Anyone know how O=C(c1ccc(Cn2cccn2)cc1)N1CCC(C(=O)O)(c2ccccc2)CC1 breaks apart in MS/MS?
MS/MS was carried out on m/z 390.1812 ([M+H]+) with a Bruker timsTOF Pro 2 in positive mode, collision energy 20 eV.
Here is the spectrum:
MINOR (below 5%): 91.0548,160.1125,204.1024,276.1386,304.1336
MODERATE (5-30%): 185.0716,294.1495,344.1765
MAJOR (above 30% of base peak): 322.1445,390.1818
